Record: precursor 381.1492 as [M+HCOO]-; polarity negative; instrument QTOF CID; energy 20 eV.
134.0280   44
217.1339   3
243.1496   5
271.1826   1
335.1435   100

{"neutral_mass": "336.1508", "formula": "C17H24N2O3S", "neutral_losses": "CH2O2 (formic acid from the adduct) to 335.1435", "groups": "sulfone; urea; benzene ring", "smiles": "c1ccc2c(c1)C(C)(CNC(=O)N1CCS(=O)(=O)CC1)CCC2"}
